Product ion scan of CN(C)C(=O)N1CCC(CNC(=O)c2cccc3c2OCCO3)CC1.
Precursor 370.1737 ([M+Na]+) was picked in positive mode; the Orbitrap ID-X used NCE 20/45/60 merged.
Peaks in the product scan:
major: 370.1734
moderate: 70.0647	125.0704
minor: 84.0439
